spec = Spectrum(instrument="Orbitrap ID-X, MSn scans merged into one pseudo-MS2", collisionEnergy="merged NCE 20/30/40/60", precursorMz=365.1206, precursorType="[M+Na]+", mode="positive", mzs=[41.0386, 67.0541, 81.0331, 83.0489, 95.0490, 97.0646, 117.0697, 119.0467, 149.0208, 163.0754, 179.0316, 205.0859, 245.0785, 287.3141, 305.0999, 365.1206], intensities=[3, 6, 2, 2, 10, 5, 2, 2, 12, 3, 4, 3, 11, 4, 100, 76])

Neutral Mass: 342.1315
Precursor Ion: C16H22NaO8+
Formula: C16H22O8
Groups: ester; lactone; alcohol
Smiles: CC(=O)OC(C)C(C=CC(O)C(O)C1CC=CC(=O)O1)OC(C)=O
